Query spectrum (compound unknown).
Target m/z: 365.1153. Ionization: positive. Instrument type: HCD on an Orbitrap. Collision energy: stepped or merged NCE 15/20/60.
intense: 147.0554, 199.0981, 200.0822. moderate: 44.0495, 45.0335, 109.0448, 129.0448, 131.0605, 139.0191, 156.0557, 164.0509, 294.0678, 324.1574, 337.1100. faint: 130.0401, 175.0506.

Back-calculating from [M+H]+, 365.1153 - 1.0073 yields a neutral mass of 364.1080 Da.
Within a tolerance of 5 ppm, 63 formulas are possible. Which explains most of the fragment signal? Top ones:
C18H13FN6O2 -1.0 ppm, 97%
C19H17N4O2P -2.4 ppm, 91%
C20H17ClN4O -2.9 ppm, 91%
C18H13FN6O2 explains m/z 109.0448 as C7H6F+, a fragment for which C19H17N4O2P has no subformula.
Top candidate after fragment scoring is C18H13FN6O2 at -1.0 ppm with RDBE 15.
Interpreting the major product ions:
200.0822 C11H10N3O+, loss of C7H4FN3O
156.0557 C9H6N3+, loss of C9H8FN3O2
131.0605 C8H7N2+, loss of C10H7FN4O2
130.0401 C7H4N3+, loss of C11H10FN3O2
129.0448 C8H5N2+, loss of C10H9FN4O2
109.0448 C7H6F+, loss of C11H8N6O2; fluorobenzyl
44.0495 C2H6N+, loss of C16H8FN5O2
With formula C18H13FN6O2, the structure that explains the spectrum is O=C(NCCn1nnc2ccc(F)cc2c1=O)c1cnc2ccccc2n1.
